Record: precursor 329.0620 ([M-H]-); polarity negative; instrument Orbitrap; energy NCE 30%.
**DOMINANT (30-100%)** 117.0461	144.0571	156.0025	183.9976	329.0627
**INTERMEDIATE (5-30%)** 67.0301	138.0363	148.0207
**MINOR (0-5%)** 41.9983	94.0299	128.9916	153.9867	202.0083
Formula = C16H12ClFN4O
Smiles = O=C(NCc1ccc(F)c(Cl)c1)c1ccc(-n2cccn2)nc1
